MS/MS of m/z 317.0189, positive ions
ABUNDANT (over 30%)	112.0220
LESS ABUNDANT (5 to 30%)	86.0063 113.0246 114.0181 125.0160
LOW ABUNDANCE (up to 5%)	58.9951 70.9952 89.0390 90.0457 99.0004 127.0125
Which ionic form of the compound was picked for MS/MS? [M+H]+. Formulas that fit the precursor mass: C12H13ClN2O2S2 (+2.9 ppm), C10H4N8O3S (-3.4 ppm), C17H7ClF2O2 (+4.3 ppm), C15H9O6P (-6.5 ppm), C14H14Cl2O2S (+7.8 ppm); 99 CHNOPSFCl formulas within 10 ppm. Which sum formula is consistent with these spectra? C12H13ClN2O2S2. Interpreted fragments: 125.0160 C7H6Cl+; 112.0220 C5H6NS+; 86.0063 C3H4NS+. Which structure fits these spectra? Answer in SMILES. Cc1ccc(Cl)cc1S(=O)(=O)NC(C)c1nccs1. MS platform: Bruker timsTOF Pro 2. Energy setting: 60 eV. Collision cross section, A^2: 167.3.
